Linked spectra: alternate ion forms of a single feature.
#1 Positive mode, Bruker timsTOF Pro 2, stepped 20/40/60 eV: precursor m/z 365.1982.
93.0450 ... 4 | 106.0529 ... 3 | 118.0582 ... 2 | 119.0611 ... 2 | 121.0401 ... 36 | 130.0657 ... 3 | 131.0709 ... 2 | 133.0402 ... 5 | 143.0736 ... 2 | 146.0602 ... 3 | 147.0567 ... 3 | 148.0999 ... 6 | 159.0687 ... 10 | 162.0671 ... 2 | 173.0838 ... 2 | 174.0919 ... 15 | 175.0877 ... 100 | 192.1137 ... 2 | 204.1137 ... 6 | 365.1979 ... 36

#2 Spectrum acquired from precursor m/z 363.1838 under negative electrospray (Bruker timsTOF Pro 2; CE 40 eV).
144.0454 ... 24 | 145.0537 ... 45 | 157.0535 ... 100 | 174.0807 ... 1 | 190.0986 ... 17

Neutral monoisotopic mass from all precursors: 364.1909 from 365.1982 as [M+H]+; 364.1911 from 363.1838 as [M-H]-.
Q: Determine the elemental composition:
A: C21H24N4O2
Q: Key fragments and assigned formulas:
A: from the [M-H]- precursor, 190.0986 C10H12N3O-, 144.0454 C9H6NO-
Q: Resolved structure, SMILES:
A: C1CC1CNc1ccc(C(=O)NCCc2c[nH]c3cccc(OC)c23)cn1
